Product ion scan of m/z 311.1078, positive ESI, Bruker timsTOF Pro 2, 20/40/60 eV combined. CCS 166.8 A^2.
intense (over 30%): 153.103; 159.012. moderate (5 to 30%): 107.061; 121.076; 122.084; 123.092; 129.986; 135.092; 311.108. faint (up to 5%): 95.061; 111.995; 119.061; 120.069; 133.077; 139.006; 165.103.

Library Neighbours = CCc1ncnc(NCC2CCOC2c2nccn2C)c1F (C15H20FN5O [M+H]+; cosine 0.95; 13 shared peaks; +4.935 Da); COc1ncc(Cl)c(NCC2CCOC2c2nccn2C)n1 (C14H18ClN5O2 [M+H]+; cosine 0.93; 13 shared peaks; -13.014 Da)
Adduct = [M+H]+
Candidate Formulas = C13H23ClO4S (-0.1 ppm), C14H16ClFN4O (+2.8 ppm), C13H21Cl2FN2O (-3.1 ppm), C13H16FN4O2P (+3.3 ppm), C10H20FN4O2PS (-7.5 ppm); 53 CHNOPSFCl formulas within 10 ppm
Formula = C14H16ClFN4O
Fragments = 159.012 C6H5ClFN2+; 153.103 C8H13N2O+; 123.092 C7H11N2+
Groups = pyridine, imidazole, aryl fluoride, aryl chloride
Smiles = Cn1ccnc1C1OCCC1CNc1ncc(Cl)cc1F
